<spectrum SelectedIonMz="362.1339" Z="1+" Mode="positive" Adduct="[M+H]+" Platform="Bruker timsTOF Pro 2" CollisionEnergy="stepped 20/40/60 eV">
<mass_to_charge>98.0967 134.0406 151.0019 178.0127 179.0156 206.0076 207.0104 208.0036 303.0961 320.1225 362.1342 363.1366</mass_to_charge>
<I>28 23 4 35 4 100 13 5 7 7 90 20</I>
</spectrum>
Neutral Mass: 361.1260
Fragments: 320.1225 C16H19FN3OS+, 303.0961 C16H16FN2OS+, 206.0076 C10H5FNOS+, 178.0127 C9H5FNS+, 98.0967 C6H12N+
Formula: C18H20FN3O2S
Name: N-({1-[2-(4-fluorophenyl)-1,3-thiazole-4-carbonyl]piperidin-4-yl}methyl)acetamide
Smiles: CC(=O)NCC1CCN(C(=O)c2csc(-c3ccc(F)cc3)n2)CC1
